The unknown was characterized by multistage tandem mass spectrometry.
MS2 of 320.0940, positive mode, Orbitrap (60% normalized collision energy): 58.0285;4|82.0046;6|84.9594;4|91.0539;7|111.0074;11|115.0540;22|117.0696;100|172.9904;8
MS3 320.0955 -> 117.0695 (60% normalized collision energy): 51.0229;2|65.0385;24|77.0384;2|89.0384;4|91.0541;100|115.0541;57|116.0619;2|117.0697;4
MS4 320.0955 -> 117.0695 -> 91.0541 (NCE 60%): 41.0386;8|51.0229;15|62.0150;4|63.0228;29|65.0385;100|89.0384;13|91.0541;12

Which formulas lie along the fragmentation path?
C16H18NO4S+ -(C7H9NO4S)-> C9H9+ -(C2H2)-> C7H7+
{"adduct": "[M+H]+", "formula": "C16H17NO4S", "smiles": "C(=O)(c1ccc(S(C)(=O)=O)o1)N(C)C1CCc2ccccc21"}
